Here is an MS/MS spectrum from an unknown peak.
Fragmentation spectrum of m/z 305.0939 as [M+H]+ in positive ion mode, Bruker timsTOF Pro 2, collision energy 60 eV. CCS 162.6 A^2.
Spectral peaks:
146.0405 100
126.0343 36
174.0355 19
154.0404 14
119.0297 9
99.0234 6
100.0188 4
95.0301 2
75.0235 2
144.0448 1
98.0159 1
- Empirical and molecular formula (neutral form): C15H13FN2O4
- SMILES: O1CCN(C(=O)c2cc(F)cc3cccnc23)C(C(=O)O)C1
- Give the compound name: 4-(6-fluoroquinoline-8-carbonyl)morpholine-3-carboxylic acid
